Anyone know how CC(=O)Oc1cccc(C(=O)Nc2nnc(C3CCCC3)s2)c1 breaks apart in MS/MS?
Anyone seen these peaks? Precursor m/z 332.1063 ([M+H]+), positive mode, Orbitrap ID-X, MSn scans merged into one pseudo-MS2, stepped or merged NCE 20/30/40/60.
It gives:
121.0282 / 100 <C7H5O2+> | 65.0384 / 59 <C5H5+> | 163.0388 / 58 <C9H7O3+> | 332.1058 / 52 <C16H18N3O3S+> | 111.0439 / 36 | 121.0393 / 14 | 93.0334 / 5 <C6H5O+>
